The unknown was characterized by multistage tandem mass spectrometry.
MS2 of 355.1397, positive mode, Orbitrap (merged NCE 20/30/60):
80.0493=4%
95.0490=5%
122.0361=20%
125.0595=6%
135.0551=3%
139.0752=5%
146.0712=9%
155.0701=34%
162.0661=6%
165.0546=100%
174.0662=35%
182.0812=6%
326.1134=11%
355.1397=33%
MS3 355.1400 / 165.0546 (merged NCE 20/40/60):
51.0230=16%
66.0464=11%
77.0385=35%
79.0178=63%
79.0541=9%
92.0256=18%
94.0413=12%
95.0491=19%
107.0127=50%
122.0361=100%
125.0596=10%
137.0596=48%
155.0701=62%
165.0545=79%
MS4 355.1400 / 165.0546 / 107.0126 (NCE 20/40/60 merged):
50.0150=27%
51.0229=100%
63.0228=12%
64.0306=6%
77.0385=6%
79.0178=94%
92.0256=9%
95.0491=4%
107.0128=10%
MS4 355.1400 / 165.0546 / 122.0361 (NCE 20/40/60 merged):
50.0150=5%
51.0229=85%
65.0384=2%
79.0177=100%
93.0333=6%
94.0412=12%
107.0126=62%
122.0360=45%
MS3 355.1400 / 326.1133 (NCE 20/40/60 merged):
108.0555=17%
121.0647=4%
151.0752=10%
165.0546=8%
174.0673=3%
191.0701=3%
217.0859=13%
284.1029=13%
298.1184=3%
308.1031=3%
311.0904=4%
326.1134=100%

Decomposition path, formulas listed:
C18H19N4O4+, minus C9H10N4O gives C9H9O3+, minus C3H6O gives C6H3O2+
C18H19N4O4+, minus C9H10N4O gives C9H9O3+, minus C2H3O gives C7H6O2+
C18H19N4O4+, minus CH3N gives C17H16N3O4+
1. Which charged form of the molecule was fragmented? [M+H]+
2. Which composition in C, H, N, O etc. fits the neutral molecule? C18H18N4O4
3. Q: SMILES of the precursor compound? COc1cc(OC)cc(C(=O)N2CCc3nc4cc[nH]n4c(=O)c3C2)c1
